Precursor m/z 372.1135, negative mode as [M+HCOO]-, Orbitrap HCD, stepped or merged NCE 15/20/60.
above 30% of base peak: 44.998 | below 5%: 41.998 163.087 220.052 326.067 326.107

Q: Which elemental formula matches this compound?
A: C16H17N5OS
Q: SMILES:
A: CN(C)c1cccc(C(=O)NCc2cn(-c3ccsc3)nn2)c1
